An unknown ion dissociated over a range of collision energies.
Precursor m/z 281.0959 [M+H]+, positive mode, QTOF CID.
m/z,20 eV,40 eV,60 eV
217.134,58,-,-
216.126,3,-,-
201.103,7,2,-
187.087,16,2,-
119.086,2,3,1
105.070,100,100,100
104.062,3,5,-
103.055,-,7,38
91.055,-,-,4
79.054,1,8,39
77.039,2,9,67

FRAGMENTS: 105.070 C8H9+; 103.055 C8H7+; 79.054 C6H7+; 77.039 C6H5+
FORMULA: C13H16N2O3S
SMILES: CCc1nnc(CS(=O)(=O)Cc2ccccc2C)o1
